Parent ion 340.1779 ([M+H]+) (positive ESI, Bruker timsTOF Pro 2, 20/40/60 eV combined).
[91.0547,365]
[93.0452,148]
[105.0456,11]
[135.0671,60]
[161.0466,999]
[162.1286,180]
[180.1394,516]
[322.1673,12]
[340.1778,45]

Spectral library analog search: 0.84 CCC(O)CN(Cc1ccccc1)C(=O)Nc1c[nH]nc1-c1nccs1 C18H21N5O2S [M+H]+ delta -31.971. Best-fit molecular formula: C18H21N5O2. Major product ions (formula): 180.1394 C11H18NO+, 161.0466 C7H5N4O+, 91.0547 C7H7+. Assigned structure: CC(C)(O)CN(Cc1ccccc1)C(=O)Nc1nnc2ccccn12.
